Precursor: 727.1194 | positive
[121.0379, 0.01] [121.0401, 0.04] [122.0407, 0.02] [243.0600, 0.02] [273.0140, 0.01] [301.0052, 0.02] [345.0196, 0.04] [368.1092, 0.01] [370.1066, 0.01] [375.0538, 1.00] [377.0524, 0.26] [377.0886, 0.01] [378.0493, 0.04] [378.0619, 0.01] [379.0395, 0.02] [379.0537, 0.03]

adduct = [2M+Na]+
formula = C16H17ClN2O3S
name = methyl 2-{1-[(3-chloro-1-benzothiophen-2-yl)methyl]-3-oxopiperazin-2-yl}acetate
smiles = COC(=O)CC1C(=O)NCCN1Cc1sc2ccccc2c1Cl
instrument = Bruker timsTOF Pro 2
collision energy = 60 eV
ccs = 247.1
